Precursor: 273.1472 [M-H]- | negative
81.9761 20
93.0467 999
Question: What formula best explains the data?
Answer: C13H18N6O
Question: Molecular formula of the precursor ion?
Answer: C13H17N6O-
Question: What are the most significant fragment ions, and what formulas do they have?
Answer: 93.0467 C5H5N2-
Question: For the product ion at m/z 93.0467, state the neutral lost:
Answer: C8H12N4O
Question: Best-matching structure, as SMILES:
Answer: CC(C)c1nnc(CNC(=O)Nc2ccncc2)n1C
Question: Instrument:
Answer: Bruker timsTOF Pro 2
Question: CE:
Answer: 60 eV
Question: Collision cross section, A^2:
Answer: 171.3
